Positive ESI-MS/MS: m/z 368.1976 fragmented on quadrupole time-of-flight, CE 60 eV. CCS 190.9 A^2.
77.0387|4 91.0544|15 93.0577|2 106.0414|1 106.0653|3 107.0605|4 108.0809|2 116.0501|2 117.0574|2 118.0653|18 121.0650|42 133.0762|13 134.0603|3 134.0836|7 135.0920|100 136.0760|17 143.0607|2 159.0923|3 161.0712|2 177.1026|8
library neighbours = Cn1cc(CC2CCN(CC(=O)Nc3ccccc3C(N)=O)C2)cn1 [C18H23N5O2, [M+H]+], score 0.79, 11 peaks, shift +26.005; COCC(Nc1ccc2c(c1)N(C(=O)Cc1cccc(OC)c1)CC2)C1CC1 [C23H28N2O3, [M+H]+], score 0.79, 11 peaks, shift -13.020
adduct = [M+H]+
formula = C21H25N3O3
smiles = COc1cccc(CC(=O)N2CCc3ccc(NC(=O)CC(C)N)cc32)c1
